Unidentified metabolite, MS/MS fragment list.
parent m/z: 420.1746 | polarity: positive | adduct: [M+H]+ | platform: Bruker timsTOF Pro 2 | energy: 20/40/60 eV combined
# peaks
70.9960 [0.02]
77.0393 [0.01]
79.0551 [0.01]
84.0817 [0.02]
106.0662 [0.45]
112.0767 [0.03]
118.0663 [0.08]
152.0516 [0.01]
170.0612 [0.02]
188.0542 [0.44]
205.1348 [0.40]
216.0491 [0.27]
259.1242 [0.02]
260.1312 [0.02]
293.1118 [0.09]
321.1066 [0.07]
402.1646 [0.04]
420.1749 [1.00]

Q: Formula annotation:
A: C24H25N3O2S
Q: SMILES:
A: Cc1cccc(-c2nc(CC(=O)Nc3cccc(CN4CCCCC4=O)c3)cs2)c1
